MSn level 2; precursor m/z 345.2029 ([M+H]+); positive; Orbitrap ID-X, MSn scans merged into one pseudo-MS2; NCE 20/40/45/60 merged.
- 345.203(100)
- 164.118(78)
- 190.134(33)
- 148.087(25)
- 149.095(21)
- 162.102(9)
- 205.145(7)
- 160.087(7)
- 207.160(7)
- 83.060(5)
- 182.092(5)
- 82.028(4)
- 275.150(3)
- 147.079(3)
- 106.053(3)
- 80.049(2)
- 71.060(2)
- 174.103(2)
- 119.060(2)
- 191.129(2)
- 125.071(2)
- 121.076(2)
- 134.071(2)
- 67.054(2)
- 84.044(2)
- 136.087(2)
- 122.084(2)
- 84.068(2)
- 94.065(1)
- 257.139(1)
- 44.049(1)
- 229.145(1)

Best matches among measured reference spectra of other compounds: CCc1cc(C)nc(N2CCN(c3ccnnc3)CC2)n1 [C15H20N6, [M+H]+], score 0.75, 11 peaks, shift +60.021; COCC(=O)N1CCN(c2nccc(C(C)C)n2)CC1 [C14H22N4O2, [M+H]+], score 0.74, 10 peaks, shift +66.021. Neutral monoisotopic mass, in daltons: 344.1961. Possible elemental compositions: C12H25ClN10 (+1.2 ppm), C17H24N6O2 (-1.3 ppm), C19H27F3O2 (-2.0 ppm), C14H30F2N2O3S (+3.2 ppm); 17 CHNOPSFCl formulas within 5 ppm. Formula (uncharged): C17H24N6O2. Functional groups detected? piperazine, pyrimidine. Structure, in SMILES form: CCc1c(C)ncnc1N1CCN(c2cc(=O)n(C)c(=O)n2C)CC1.
